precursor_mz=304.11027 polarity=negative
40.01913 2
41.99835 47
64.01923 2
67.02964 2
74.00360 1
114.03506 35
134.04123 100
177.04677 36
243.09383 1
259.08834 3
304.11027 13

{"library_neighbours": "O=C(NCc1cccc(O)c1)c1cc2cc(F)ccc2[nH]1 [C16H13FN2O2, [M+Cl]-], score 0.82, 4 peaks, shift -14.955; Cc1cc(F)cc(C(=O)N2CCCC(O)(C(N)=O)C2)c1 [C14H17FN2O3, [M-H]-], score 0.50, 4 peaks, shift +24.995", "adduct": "[M-H]-", "candidate_formulas": "C15H16FN3O3 (-0.1 ppm), C9H22Cl2FN5O (-3.3 ppm), C8H13F2N9O2 (+5.0 ppm); 20 CHNOPSFCl formulas within 5 ppm", "formula": "C15H16FN3O3", "fragments": "177.04677 C9H6FN2O-, 134.04123 C8H5FN-, 41.99835 CNO-", "diagnostic_ions": "41.99835 = cyanate", "smiles": "NC(=O)C1(O)CCN(C(=O)c2cc3c(F)cccc3[nH]2)CC1", "instrument": "Orbitrap ID-X, MSn scans merged into one pseudo-MS2", "collision_energy": "merged NCE 20/30/40/45/60"}
